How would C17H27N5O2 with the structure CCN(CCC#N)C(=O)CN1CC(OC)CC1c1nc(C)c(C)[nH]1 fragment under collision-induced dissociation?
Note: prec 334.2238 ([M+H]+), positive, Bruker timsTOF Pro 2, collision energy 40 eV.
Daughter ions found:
```text
80.0503:100 = C5H6N+
86.0609:7 = C4H8NO+
97.0766:63 = C5H9N2+
109.0767:7 = C6H9N2+
111.0922:6 = C6H11N2+
112.0769:6 = C6H10NO+
123.0921:6 = C7H11N2+
135.0924:10 = C8H11N2+
137.0717:5 = C7H9N2O+
140.0710:6 = C7H10NO2+
147.0924:35 = C9H11N2+
149.1081:11 = C9H13N2+
165.1032:3 = C9H13N2O+
176.1190:8 = C10H14N3+
206.1293:63 = C11H16N3O+
238.1559:60 = C12H20N3O2+
```
Ion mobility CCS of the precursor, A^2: 177.2
